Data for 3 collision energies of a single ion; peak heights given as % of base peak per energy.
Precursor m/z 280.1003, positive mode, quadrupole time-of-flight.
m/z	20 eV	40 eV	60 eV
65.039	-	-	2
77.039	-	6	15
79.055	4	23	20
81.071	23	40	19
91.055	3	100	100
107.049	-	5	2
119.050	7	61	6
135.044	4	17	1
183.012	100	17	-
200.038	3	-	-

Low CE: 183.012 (C8H7O3S+) most intense. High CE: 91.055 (C7H7+) most intense.
Adduct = [M+H]+
Fragments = 183.012 C8H7O3S+; 119.050 C8H7O+; 91.055 C7H7+; 81.071 C6H9+; 79.055 C6H7+; 77.039 C6H5+
Formula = C14H17NO3S
Smiles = O=S(=O)(NC1CC2CC2C1)c1cccc2c1OCC2
